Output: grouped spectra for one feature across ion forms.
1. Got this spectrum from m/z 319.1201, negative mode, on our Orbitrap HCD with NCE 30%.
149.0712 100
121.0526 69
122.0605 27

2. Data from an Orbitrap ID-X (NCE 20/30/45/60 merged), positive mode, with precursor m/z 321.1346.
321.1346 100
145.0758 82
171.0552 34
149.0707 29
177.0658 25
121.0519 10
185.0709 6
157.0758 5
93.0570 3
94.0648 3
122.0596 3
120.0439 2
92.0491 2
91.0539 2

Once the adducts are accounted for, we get 320.1274 from 319.1201 as [M-H]-, 320.1273 from 321.1346 as [M+H]+.
Formula: C18H16N4O2
Fragments: from the [M+H]+ precursor, 185.0709 C11H9N2O+; 177.0658 C9H9N2O2+; 171.0552 C10H7N2O+; 149.0707 C8H9N2O+; 145.0758 C9H9N2+
Smiles: n1(CC(=O)Nc2cccc3ncccc23)nc(C2CC2)ccc1=O
